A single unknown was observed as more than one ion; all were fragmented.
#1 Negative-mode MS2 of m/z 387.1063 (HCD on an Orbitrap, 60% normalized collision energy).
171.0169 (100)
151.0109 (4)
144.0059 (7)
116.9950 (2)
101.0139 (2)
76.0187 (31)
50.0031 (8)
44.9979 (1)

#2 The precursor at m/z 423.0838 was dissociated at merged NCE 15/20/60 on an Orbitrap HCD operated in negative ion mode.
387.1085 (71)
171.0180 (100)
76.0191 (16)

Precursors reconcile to 388.1136 from 387.1063 as [M-H]-, 388.1144 from 423.0838 as [M+Cl]-.
{"formula": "C19H15F3N4O2", "fragments": "from the [M-H]- precursor, 171.0169 C7H2F3N2-, 151.0109 C7HF2N2-, 144.0059 C6HF3N-, 50.0031 C3N-", "smiles": "N#Cc1cc(C(=O)Nc2cccc(CN3CCCC3=O)c2)cnc1C(F)(F)F"}
